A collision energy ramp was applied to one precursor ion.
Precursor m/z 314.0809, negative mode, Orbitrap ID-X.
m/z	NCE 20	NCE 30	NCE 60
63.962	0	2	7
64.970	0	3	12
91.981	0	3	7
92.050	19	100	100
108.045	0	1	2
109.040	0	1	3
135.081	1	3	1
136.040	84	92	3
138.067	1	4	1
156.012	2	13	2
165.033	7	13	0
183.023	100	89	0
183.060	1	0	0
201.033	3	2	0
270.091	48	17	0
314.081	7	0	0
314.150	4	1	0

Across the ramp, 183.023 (C7H7N2O2S-) is the base peak at the low end and 92.050 (C6H6N-) at the high end.
ADDUCT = [M-H]-
FRAGMENTS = 270.091 C11H16N3O3S-, 183.023 C7H7N2O2S-, 165.033 C4H9N2O3S-, 136.040 C7H6NO2-, 92.050 C6H6N-, 64.970 HO2S-
FORMULA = C12H17N3O5S
SMILES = O=C(O)c1cccc(CCNS(=O)(=O)N2CCOCC2)n1
